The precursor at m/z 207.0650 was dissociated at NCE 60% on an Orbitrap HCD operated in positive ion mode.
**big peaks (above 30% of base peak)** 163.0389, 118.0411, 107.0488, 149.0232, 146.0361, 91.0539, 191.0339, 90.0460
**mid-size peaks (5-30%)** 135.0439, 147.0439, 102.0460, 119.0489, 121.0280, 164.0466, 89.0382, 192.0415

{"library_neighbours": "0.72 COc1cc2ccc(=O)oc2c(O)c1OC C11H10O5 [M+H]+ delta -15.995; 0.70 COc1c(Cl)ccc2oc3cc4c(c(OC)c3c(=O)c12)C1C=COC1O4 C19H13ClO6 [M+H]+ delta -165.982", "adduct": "[M+H]+", "neutral_mass": "206.0579", "formula": "C11H10O4", "precursor_ion": "C11H11O4+", "fragments": "163.0389 C9H7O3+; 149.0232 C8H5O3+; 118.0411 C8H6O+", "rdbe": "7", "class": "Coumarins and derivatives", "np_class": "Shikimates and Phenylpropanoids > Coumarins", "smiles": "COc1ccc2ccc(=O)oc2c1OC", "name": "7,8-Dimethoxycoumarin", "main_genus": "Citrus"}
